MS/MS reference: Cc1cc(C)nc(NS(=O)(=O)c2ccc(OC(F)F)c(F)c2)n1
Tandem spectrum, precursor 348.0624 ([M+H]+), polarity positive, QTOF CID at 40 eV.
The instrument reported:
123.080[100]; 96.069[35]; 189.028[31]; 161.022[24]; 113.021[22]; 95.061[18]; 186.034[11]; 224.983[10]; 348.063[9]; 282.086[8]; 141.027[7]; 177.016[6]; 127.020[6]; 215.085[5]; 107.061[5]; 232.089[5]; 133.027[5]; 122.072[3]; 111.024[3]
